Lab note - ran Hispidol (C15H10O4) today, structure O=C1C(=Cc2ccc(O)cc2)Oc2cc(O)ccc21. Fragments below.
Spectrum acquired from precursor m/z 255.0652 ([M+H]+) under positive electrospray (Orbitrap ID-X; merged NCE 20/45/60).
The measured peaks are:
LARGE: m/z 137.023 199.075 255.065
MEDIUM: m/z 81.033 91.054 152.062 153.070 181.065 209.060 227.071 237.055
SMALL: m/z 55.018 65.038 68.997 119.049 128.062 145.028 157.065 171.080 184.052
